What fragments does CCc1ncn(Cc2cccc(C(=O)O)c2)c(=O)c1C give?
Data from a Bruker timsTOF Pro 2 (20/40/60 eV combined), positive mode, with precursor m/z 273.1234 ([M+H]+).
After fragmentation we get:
large (>30%) at m/z 135.045 [C8H7O2+] 273.124 [C15H17N2O3+].
medium (5-30%) at m/z 77.040 [C6H5+] 79.056 [C6H7+] 107.050 [C7H7O+].
small (<5%) at m/z 89.040 [C7H5+].
CCS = 167.5
